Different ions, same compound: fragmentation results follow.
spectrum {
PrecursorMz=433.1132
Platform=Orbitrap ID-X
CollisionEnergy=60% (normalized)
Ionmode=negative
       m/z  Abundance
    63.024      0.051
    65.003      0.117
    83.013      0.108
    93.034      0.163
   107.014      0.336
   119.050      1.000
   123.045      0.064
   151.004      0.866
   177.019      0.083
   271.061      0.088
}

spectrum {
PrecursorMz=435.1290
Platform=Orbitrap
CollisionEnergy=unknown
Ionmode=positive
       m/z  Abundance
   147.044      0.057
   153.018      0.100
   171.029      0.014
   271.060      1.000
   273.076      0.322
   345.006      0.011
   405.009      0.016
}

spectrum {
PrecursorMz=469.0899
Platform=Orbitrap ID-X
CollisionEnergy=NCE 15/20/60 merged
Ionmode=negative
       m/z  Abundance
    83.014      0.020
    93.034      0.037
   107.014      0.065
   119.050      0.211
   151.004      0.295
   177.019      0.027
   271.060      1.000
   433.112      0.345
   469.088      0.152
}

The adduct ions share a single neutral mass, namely 434.1205 from 433.1132 as [M-H]-; 434.1217 from 435.1290 as [M+H]+; 434.1205 from 469.0899 as [M+Cl]-.
Question: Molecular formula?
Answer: C21H22O10
Question: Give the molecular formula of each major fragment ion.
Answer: from the [M+Cl]- precursor, 433.112 C21H21O10-; 271.060 C15H11O5-; 151.004 C7H3O4-; 119.050 C8H7O-; 107.014 C6H3O2-
Question: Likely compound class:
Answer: Flavonoid glycosides
Question: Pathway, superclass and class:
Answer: Shikimates and Phenylpropanoids > Flavonoids
Question: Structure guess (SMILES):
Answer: O=C1CC(c2ccc(O)cc2)Oc2cc(OC3OC(CO)C(O)C(O)C3O)cc(O)c21
Question: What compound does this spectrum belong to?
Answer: Prunin
Question: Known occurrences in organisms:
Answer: Prunus avium, Prunus davidiana and others
